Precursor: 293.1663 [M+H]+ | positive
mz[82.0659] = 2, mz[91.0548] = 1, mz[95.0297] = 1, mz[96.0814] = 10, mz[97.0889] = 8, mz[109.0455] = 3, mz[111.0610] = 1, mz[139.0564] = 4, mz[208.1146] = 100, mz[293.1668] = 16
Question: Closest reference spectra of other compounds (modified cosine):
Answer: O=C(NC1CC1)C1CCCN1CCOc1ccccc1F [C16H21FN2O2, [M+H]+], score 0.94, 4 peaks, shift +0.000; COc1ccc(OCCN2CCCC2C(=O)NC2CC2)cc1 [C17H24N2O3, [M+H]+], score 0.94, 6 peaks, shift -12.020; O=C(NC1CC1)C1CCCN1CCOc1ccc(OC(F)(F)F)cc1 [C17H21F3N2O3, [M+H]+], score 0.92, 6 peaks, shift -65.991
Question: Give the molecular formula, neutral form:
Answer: C16H21FN2O2
Question: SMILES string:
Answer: O=C(NC1CC1)C1CCCN1CCOc1cccc(F)c1
Question: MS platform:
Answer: Bruker timsTOF Pro 2
Question: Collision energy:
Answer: stepped 20/40/60 eV
Question: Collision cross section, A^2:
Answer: 168.7
